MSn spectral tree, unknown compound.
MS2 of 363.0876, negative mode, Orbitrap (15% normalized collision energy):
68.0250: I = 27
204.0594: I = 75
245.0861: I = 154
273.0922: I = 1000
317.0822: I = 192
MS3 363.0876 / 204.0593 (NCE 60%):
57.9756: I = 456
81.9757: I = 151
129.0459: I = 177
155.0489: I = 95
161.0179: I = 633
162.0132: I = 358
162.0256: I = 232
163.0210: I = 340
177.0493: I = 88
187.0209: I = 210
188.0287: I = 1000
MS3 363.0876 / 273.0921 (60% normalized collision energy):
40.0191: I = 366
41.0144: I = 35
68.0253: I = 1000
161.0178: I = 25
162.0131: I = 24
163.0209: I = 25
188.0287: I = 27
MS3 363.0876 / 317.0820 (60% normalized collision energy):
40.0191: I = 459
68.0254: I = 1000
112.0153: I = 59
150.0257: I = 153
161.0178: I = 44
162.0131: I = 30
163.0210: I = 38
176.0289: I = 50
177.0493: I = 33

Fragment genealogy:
C14H15N6O4S-, minus C4H5N3O4 gives C10H10N3S-
C14H15N6O4S-, minus C2H2O4 gives C12H13N6S-
C14H15N6O4S-, minus CH2O2 gives C13H13N6O2S-
1. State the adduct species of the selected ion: [M+HCOO]-
2. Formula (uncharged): C13H14N6O2S
3. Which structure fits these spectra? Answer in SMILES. CCc1cc2c(NCCn3cc(C(=O)O)nn3)ncnc2s1
